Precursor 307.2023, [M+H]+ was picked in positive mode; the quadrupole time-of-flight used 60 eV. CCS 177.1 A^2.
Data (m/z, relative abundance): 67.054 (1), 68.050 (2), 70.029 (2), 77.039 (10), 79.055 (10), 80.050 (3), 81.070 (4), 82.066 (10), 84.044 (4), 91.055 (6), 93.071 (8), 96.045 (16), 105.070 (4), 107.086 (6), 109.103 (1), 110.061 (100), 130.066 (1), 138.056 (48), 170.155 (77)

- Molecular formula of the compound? C17H26N2O3
- Resolved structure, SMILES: Cc1cc(CCC(=O)N2CCC3(CCC(O)CC3)CC2)no1
